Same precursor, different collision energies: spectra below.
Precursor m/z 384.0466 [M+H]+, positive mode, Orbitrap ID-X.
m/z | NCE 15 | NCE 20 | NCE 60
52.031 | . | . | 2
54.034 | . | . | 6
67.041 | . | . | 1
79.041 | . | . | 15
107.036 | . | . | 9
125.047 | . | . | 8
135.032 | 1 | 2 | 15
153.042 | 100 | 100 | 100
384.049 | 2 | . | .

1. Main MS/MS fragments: 153.042 C7H7NO3+; 135.032 C7H5NO2+; 79.041 C5H5N+
2. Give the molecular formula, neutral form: C15H8F7NO3
3. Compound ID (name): Nelonemdaz
4. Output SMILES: O=C(O)c1cc(NCc2c(F)c(F)c(C(F)(F)F)c(F)c2F)ccc1O
